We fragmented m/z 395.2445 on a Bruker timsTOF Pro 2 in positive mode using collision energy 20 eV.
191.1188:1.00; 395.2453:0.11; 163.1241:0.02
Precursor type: [M+H]+
Calculate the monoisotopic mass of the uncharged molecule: 394.2369
What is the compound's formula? C23H30N4O2
Peak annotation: 191.1188 C11H15N2O+
Determine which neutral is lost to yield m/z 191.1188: C12H16N2O
Structural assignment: CC(C)Cn1ncc(C(=O)N2CCCN(C(=O)c3ccccc3)CC2)c1C1CC1
What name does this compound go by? 1-benzoyl-4-[5-cyclopropyl-1-(2-methylpropyl)-1H-pyrazole-4-carbonyl]-1,4-diazepane
